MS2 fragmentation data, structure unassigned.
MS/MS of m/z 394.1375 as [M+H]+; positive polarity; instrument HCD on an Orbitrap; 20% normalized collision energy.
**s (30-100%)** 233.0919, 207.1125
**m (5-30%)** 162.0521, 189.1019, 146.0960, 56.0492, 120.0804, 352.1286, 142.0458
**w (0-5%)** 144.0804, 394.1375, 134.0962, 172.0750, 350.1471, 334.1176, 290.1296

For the [M+H]+ case the neutral comes to 394.1375 - 1.0073 = 393.1302 Da.
Elemental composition C19H18F3N3O3 (+0.5 ppm, RDBE 11), picked from 71 formulas within 5 ppm.
Fragment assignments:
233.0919 C12H13N2O3+, loss of C7H6F3N
207.1125 C11H15N2O2+, loss of C8H4F3NO
189.1019 C11H13N2O+, loss of C8H6F3NO2
162.0521 C7H7F3N+, loss of C12H12N2O3
146.0960 C10H12N+, loss of C9H7F3N2O3
144.0804 C10H10N+, loss of C9H9F3N2O3
142.0458 C7H6F2N+, loss of C12H13FN2O3
120.0804 C8H10N+, loss of C11H9F3N2O3
56.0492 C3H6N+, loss of C16H13F3N2O3
Fragment-to-structure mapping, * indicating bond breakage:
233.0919 *C(=O)NCC1CN(c2ccc(C)cc2)C(=O)O1
207.1125 *NCC1CN(c2ccc(C)cc2)C(=O)O1
162.0521 *Nc1ccccc1C(F)(F)F
120.0804 *CN(*)c1ccc(C)cc1
What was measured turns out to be Cc1ccc(N2CC(CNC(=O)Nc3ccccc3C(F)(F)F)OC2=O)cc1, i.e. C19H18F3N3O3.
